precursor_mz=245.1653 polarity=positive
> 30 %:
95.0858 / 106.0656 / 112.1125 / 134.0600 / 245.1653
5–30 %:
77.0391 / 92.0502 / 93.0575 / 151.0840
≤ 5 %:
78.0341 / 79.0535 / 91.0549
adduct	[M+H-CH3OH]+
formula	C16H24N2O2
smiles	COC1(C)CC(NC(=O)CCc2cccnc2)C1(C)C
instrument	Bruker timsTOF Pro 2
collision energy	stepped 20/40/60 eV
ccs	167.5
